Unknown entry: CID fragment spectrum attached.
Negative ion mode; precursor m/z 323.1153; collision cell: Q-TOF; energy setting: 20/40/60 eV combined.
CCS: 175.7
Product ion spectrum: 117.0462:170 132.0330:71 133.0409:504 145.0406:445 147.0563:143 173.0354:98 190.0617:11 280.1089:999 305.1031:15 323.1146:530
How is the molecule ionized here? [M-H]-. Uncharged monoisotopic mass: 324.1222. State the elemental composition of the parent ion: C17H15N4O3-. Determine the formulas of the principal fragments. 280.1089 C16H14N3O2-; 147.0563 C8H7N2O-; 145.0406 C8H5N2O-; 133.0409 C7H5N2O-; 117.0462 C7H5N2-. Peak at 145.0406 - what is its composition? C8H5N2O-. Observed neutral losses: CHNO (isocyanic acid) to 280.1089. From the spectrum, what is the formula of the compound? C17H16N4O3. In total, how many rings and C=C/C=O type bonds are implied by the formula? 12. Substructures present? amide; benzene ring; imidazole. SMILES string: NC(=O)C(NC(=O)Cn1c(=O)[nH]c2ccccc21)c1ccccc1.
